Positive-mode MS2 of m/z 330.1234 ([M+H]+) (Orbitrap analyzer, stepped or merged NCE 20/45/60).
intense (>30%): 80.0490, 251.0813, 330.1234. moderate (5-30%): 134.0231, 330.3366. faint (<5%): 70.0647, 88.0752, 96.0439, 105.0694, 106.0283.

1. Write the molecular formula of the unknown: C20H15N3O2
2. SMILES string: c1cc2oc(-c3cccc(C)c3)nc2cc1NC(=O)c1ccccn1
